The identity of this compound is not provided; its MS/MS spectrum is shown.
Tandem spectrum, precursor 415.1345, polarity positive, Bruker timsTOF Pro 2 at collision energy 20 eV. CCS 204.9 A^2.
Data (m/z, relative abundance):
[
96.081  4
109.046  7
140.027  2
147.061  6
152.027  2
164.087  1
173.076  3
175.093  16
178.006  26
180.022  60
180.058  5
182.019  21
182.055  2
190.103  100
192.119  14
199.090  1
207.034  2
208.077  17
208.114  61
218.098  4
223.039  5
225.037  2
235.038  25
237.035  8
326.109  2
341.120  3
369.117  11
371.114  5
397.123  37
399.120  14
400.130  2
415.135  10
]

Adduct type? [M+H]+
Write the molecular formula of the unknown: C21H20ClFN4O2
Annotated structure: O=C(c1cn(-c2ccc(Cl)cc2)nn1)N1CCC(O)(Cc2ccc(F)cc2)CC1
